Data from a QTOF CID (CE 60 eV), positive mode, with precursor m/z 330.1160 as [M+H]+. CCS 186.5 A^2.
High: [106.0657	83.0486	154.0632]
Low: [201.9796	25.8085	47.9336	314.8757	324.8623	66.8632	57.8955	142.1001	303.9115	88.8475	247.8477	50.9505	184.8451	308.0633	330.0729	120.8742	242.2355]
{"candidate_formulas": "C18H19NO3S (+0.5 ppm), C13H20ClN5OS (+3.1 ppm), C15H17F2NO5 (+3.8 ppm), C12H21F2NO5S (-6.5 ppm), C10H20FN3O6S (+9.2 ppm); 56 CHNOPSFCl formulas within 10 ppm", "formula": "C18H19NO3S", "fragments": "154.0632 C11H8N+; 106.0657 C7H8N+; 83.0486 C5H7O+", "rdbe": "10", "groups": "amide; sulfone; benzene ring", "name": "N-{2-[(benzenesulfonyl)methyl]phenyl}-2-methylcyclopropane-1-carboxamide", "smiles": "CC1CC1C(=O)Nc1ccccc1CS(=O)(=O)c1ccccc1"}
